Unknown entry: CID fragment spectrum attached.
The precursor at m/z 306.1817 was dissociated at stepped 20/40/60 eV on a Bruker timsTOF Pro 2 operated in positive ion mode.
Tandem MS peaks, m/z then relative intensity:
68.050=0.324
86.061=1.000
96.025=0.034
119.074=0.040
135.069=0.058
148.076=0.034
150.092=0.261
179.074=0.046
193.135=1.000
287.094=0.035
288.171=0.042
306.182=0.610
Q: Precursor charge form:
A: [M+H]+
Q: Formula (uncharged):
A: C16H23N3O3
Q: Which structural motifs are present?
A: amide; alcohol; methoxy; secondary amine; aniline nitrogen; benzene ring; piperazine
Q: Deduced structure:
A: COc1cccc(N2CCN(C(=O)C3CC(O)CN3)CC2)c1
